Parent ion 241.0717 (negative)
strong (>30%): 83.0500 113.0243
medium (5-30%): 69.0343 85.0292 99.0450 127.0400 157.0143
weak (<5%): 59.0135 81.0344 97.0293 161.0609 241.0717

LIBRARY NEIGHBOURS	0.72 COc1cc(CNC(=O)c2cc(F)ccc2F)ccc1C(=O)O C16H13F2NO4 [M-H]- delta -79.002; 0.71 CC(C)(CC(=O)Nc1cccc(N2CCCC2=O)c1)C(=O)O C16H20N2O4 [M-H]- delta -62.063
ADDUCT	[M-H]-
FORMULA	C11H14O6
FRAGMENTS	157.0143 C6H5O5-, 127.0400 C6H7O3-, 113.0243 C5H5O3-, 99.0450 C5H7O2-, 97.0293 C5H5O2-, 85.0292 C4H5O2-, 83.0500 C5H7O-, 69.0343 C4H5O-
NP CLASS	Polyketides; Cyclic polyketides
SMILES	CC=CC1OC2=C(C(=O)OC2(C)O)C(O)C1O
NAME	Massarilactone D
REPORTED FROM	Carpobrotus edulis
INSTRUMENT	Orbitrap ID-X
COLLISION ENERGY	NCE 20
